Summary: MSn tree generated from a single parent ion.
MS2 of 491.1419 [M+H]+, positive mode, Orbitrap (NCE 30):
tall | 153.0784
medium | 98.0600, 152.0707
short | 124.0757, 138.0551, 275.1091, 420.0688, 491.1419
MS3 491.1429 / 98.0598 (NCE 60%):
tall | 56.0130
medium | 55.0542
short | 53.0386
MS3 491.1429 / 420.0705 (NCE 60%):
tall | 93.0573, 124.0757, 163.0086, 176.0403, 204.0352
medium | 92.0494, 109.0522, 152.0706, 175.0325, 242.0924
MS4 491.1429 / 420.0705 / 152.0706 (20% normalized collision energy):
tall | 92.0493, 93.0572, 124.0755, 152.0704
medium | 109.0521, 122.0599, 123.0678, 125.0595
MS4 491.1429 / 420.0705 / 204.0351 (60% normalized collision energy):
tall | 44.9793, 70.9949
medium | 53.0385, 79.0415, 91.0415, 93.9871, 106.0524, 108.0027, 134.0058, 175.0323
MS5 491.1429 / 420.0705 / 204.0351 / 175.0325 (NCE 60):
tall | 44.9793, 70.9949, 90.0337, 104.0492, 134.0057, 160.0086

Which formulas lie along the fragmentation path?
C22H27N4O5S2+, minus C17H19N3O4S2 gives C5H8NO+
C22H27N4O5S2+, minus C4H9N gives C18H18N3O5S2+, minus C10H8N2O3S2 gives C8H10NO2+
What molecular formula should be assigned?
C22H26N4O5S2
2D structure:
COc1ccc(NS(=O)(=O)c2cc(-c3nc(C)c(C(=O)N4CCCC4)s3)n(C)c2)c(OC)c1
